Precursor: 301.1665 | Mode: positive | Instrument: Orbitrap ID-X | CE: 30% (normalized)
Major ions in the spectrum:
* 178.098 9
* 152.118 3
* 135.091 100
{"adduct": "[M+H]+", "formula": "C16H20N4O2", "smiles": "O=C(Nc1cccc(OC)c1)NC1CCCc2nn(C)cc21"}
